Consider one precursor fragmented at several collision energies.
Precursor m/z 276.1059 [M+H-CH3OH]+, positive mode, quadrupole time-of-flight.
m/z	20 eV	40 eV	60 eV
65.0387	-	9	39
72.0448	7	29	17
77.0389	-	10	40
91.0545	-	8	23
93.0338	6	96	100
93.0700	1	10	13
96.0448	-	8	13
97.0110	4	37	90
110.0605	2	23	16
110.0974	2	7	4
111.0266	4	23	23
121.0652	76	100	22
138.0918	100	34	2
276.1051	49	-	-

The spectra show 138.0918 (C8H12NO+) as the strongest signal at low energy, with 93.0338 (C6H5O+) taking its place at high energy.
Propose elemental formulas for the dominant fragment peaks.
138.0918 C8H12NO+; 121.0652 C8H9O+; 111.0266 C6H7S+; 110.0605 C6H8NO+; 97.0110 C5H5S+; 96.0448 C5H6NO+; 93.0700 C7H9+; 93.0338 C6H5O+
Predicted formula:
C16H21NO3S
Name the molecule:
methyl 3-[3-(thiophen-3-yl)propanamido]bicyclo[2.2.1]heptane-2-carboxylate
Structure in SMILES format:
C12CCC(C1)C(NC(=O)CCc1ccsc1)C2C(=O)OC
